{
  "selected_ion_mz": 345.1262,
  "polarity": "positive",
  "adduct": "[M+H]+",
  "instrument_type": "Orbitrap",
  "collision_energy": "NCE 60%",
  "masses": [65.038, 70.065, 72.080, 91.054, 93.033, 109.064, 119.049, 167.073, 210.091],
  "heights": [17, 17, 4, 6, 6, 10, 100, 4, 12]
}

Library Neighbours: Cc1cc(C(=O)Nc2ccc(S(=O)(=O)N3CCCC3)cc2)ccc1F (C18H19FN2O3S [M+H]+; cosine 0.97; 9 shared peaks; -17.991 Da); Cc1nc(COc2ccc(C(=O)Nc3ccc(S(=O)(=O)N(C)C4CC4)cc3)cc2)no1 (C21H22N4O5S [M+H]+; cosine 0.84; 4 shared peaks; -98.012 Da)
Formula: C18H20N2O3S
Diagnostic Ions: 70.065 = pyrrolinium (proline/pyrrolidine immonium)
Groups: amide, sulfonamide, benzene ring, pyrrolidine
Smiles: N1(S(=O)(=O)c2ccc(NC(=O)c3cccc(C)c3)cc2)CCCC1
